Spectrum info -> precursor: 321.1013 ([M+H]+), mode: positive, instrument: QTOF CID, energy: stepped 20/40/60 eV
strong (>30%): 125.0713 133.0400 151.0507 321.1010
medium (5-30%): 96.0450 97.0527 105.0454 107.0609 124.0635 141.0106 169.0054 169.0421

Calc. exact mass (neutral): 320.0928. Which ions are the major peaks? 151.0507 C7H7N2O2+; 133.0400 C7H5N2O+; 125.0713 C6H9N2O+. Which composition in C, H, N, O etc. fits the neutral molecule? C16H17ClN2O3. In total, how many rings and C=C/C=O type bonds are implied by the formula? 9. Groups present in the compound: amide, benzene ring, pyridine, aryl chloride. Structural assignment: CCOc1c(Cl)cccc1CC(=O)Nc1c[nH]c(=O)c(C)c1.
